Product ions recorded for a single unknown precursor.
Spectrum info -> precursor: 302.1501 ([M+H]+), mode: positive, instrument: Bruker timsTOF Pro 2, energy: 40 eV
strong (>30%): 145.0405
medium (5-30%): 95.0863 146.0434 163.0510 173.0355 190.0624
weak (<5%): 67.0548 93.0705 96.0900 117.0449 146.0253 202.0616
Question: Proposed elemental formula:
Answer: C16H19N3O3
Question: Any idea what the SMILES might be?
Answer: O=C(NCC1(O)CCCCC1)c1nc2ccccc2c(=O)[nH]1
Question: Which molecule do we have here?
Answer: N-[(1-hydroxycyclohexyl)methyl]-4-oxo-3,4-dihydroquinazoline-2-carboxamide
